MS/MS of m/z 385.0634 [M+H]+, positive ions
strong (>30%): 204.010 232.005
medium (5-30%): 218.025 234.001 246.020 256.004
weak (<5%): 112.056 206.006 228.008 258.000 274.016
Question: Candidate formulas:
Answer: C17H12F4N2O2S (+1.5 ppm), C8H13ClF4N6O5 (-2.8 ppm), C11H23ClFO7PS (-3.5 ppm), C16H20ClF3OS2 (-9.1 ppm), C9H20ClF2N4O4PS (-10.0 ppm); 212 CHNOPSFCl formulas within 10 ppm
Question: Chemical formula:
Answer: C17H12F4N2O2S
Question: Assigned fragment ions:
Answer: 274.016 C11H7F3NO2S+, 256.004 C11H5F3NOS+, 218.025 C9H7F3NS+
Question: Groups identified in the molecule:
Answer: amide; lactam; thioether; benzene ring; trifluoromethyl; aryl fluoride
Question: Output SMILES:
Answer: c12ccc(C(F)(F)F)cc1NC(=O)C(CC(=O)Nc1ccc(F)cc1)S2
Question: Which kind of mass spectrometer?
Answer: Bruker timsTOF Pro 2
Question: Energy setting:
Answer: 40 eV
Question: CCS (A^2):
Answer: 185.6
